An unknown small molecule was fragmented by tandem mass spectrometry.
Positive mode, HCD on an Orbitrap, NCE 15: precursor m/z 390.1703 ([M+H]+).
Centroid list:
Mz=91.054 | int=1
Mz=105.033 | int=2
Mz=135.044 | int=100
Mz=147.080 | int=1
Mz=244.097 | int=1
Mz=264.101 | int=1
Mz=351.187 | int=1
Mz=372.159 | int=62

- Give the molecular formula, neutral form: C24H23NO4
- Identity: N-[3-(1-benzoylpropoxy)phenyl]-3-methoxybenzamide
- Molecular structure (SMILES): CCC(Oc1cccc(NC(=O)c2cccc(OC)c2)c1)C(=O)c1ccccc1
